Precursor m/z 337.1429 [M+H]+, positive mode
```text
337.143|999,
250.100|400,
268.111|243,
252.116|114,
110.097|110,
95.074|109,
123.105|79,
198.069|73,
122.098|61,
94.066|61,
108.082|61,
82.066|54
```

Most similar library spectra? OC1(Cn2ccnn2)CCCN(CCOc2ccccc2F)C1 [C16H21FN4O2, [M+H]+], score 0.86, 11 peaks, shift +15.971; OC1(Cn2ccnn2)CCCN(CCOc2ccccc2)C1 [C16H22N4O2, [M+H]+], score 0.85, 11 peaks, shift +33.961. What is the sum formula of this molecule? C16H21ClN4O2. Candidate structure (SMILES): OC1(Cn2ccnn2)CCCN(CCOc2ccccc2Cl)C1. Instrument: Bruker timsTOF Pro 2. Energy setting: 20/40/60 eV combined. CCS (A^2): 174.4.
